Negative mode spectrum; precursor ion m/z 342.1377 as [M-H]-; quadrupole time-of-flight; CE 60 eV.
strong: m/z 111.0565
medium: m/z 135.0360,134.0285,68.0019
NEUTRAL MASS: 343.1445
CANDIDATE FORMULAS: C17H18FN5O2 (+1.5 ppm), C17H21N5OS (-5.0 ppm), C14H28ClFNO3P (-8.6 ppm), C12H16F3N9 (-9.0 ppm); 50 CHNOPSFCl formulas within 10 ppm
FORMULA: C17H18FN5O2
SMILES: c1(C(=O)N2CCCC2c2noc(C(C)C)n2)cc(F)cc2[nH]cnc12
